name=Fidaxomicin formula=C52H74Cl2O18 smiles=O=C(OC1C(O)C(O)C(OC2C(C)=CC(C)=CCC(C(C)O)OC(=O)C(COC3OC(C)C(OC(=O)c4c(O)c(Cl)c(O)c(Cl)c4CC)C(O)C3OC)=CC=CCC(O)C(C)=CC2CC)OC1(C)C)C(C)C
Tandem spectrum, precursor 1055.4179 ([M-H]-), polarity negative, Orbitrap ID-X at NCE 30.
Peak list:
# 0-5%
409.0448 [C16H19Cl2O8-] 347.0081
# 5-30%
204.9822 [C8H7Cl2O2-] 186.9717 [C8H5Cl2O-]
# 30-100%
248.9719 [C9H7Cl2O4-] 230.9613 [C9H5Cl2O3-]
